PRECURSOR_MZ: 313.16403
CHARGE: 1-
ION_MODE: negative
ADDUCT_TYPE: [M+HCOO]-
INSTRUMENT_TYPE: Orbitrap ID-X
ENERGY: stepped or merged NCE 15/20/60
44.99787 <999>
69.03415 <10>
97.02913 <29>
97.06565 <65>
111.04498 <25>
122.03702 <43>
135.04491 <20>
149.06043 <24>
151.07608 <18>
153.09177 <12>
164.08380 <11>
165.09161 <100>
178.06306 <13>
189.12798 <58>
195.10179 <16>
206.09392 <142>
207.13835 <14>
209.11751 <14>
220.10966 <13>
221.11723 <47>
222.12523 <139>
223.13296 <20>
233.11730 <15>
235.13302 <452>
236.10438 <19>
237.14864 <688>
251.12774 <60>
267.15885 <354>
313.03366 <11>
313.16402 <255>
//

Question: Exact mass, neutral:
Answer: 268.1675
Question: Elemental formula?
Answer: C15H24O4
Question: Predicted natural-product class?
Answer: Terpenoids / Sesquiterpenoids
Question: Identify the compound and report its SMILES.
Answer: CC1=CC(=O)C2C(C)(C)C(O)CCC2(C)C1(O)CO
Question: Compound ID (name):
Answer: Ustusol a
